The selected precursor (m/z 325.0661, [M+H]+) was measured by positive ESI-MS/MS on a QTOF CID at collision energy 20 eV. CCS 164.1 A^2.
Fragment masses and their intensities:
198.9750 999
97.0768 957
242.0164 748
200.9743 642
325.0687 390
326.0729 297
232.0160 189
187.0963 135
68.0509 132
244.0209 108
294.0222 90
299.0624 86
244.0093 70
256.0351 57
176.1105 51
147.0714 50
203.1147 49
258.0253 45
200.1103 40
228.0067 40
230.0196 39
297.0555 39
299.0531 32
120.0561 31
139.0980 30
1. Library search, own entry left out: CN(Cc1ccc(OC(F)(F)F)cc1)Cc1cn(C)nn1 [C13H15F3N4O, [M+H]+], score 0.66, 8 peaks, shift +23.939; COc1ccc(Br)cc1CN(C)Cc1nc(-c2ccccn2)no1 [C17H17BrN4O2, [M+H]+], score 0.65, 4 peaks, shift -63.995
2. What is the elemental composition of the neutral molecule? C13H17BrN4O
3. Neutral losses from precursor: CH5N (methylamine) to 294.0222
4. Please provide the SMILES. COc1ccc(Br)c(CN(C)Cc2cn(C)nn2)c1
